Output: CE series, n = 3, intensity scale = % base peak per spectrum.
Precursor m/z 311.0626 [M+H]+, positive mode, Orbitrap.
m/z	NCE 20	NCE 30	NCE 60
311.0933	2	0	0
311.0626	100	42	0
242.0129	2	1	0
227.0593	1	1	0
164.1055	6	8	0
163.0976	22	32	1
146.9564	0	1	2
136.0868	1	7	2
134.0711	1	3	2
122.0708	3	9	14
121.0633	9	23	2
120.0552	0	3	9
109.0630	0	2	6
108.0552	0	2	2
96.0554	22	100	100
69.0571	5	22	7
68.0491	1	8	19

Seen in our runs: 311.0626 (C12H15N4O2S2+) tops the low-energy scan, 96.0554 (C4H6N3+) tops the high-energy scan.
fragments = 163.0976 C8H11N4+, 122.0708 C6H8N3+, 121.0633 C6H7N3+, 96.0554 C4H6N3+, 69.0571 C4H7N+, 68.0491 C4H6N+
formula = C12H14N4O2S2
smiles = O=S(=O)(c1cccs1)N1CCN(c2ncccn2)CC1
